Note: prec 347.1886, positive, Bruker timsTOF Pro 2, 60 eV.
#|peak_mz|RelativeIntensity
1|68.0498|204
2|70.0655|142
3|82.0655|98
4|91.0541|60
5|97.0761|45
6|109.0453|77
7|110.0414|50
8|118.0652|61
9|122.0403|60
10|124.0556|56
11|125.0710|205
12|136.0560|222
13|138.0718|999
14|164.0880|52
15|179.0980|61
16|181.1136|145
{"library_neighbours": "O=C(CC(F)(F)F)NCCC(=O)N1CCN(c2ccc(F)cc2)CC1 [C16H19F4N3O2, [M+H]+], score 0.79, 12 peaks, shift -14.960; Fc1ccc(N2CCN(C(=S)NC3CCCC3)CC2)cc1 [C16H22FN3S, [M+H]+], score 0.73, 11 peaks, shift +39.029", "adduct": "[M+H]+", "neutral_mass": "346.1805", "formula": "C18H23FN4O2", "diagnostic_ions": "109.0453 = fluorobenzyl", "groups": "amide; aniline nitrogen; nitrile; benzene ring; piperazine; aryl fluoride", "smiles": "CC(C)(C#N)C(=O)NCCC(=O)N1CCN(c2ccc(F)cc2)CC1"}
